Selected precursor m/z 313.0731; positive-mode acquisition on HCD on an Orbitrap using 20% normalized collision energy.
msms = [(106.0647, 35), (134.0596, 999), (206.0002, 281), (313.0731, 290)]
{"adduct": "[M+H]+", "neutral_mass": "312.0666", "formula": "C17H13ClN2O2", "fragments": "206.0002 C10H5ClNO2+; 134.0596 C8H8NO+; 106.0647 C7H8N+", "smiles": "CN(C(=O)Oc1ccc(Cl)c2cccnc12)c1ccccc1"}
